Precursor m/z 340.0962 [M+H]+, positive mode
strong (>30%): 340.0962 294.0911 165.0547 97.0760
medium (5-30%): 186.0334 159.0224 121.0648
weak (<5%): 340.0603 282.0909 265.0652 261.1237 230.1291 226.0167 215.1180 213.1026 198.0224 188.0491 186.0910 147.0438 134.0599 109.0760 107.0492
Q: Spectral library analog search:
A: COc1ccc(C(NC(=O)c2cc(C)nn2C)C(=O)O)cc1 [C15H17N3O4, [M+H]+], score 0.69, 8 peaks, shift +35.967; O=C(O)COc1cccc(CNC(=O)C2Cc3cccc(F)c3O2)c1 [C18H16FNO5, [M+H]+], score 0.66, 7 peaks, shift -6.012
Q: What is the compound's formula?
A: C14H17N3O5S
Q: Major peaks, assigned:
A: 294.0911 C13H16N3O3S+, 165.0547 C9H9O3+, 97.0760 C5H9N2+
Q: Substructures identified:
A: carboxylic acid; sulfonamide; benzene ring; pyrazole
Q: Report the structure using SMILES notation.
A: OC(=O)COc1cccc(CNS(=O)(=O)c2c(C)cnn2C)c1
Q: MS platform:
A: Orbitrap ID-X
Q: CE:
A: 20% (normalized)
